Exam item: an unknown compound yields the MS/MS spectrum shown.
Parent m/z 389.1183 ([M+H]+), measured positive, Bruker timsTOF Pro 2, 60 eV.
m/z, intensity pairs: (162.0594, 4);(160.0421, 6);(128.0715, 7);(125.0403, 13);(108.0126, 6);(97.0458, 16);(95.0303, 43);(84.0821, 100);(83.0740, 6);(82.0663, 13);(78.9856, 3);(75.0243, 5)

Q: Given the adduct [M+H]+, what is the neutral mass? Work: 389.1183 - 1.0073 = 388.1110 Da.
161 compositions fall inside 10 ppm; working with C16H21FN2O6S (+1.5 ppm; RDBE 7).
How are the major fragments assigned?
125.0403 C7H6FO+, loss of C9H16N2O5S
97.0458 C6H6F+, loss of C10H16N2O6S
95.0303 C6H4F+, loss of C10H18N2O6S
84.0821 C5H10N+, loss of C11H12FNO6S; tetrahydropyridinium (piperidine type)
82.0663 C5H8N+, loss of C11H14FNO6S
Answer: C16H21FN2O6S, C1(N(CC(=O)O)C(=O)COc2ccc(F)cc2)CCN(S(C)(=O)=O)CC1
